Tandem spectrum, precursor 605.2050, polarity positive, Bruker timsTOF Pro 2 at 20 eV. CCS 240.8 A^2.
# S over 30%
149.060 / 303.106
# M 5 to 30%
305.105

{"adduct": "[2M+H]+", "formula": "C17H18O3S", "fragments": "303.106 C17H19O3S+; 149.060 C9H9O2+", "smiles": "Cc1ccc(CS(=O)Cc2cccc3c2OCCO3)cc1", "name": "5-{[(4-methylphenyl)methanesulfinyl]methyl}-2,3-dihydro-1,4-benzodioxine"}
